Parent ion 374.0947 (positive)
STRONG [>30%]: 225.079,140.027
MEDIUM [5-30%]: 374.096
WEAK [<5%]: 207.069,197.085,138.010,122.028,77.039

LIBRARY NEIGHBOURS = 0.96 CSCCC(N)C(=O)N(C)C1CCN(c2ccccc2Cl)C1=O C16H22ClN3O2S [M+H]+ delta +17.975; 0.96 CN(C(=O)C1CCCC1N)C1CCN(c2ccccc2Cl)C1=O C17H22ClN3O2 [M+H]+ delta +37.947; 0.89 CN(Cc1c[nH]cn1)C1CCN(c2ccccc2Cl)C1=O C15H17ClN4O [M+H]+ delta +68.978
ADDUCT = [M+H]+
CANDIDATE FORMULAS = C15H20ClN3O4S (+3.0 ppm), C21H12F5N (-4.2 ppm), C18H13F6NO (-7.3 ppm), C11H16FN9OS2 (-7.8 ppm); 131 CHNOPSFCl formulas within 10 ppm
FORMULA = C15H20ClN3O4S
FRAGMENTS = 225.079 C11H14ClN2O+, 140.027 C7H7ClN+, 122.028 C3H8NO2S+
SMILES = CC(NS(C)(=O)=O)C(=O)N(C)C1CCN(c2ccccc2Cl)C1=O
INSTRUMENT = Bruker timsTOF Pro 2
COLLISION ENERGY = stepped 20/40/60 eV
CCS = 179.6
